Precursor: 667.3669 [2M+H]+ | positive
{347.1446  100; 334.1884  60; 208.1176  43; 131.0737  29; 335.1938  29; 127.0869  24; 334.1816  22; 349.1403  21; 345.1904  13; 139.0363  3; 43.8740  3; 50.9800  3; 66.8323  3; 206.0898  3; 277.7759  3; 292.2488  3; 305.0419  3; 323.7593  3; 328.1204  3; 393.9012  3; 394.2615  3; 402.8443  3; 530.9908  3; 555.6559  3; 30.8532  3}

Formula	C16H23N5O3
Fragments	334.1884 C16H24N5O3+, 127.0869 C6H11N2O+
Groups	amide; tertiary amine
Name	N-[1-(3-cyclopropyl-1,2,4-oxadiazol-5-yl)-2-methylpropyl]-5-[(dimethylamino)methyl]-1,2-oxazole-3-carboxamide
Smiles	CC(C)C(NC(=O)c1cc(CN(C)C)on1)c1nc(C2CC2)no1
Instrument	Bruker timsTOF Pro 2
Collision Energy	20/40/60 eV combined
Ccs	245.4
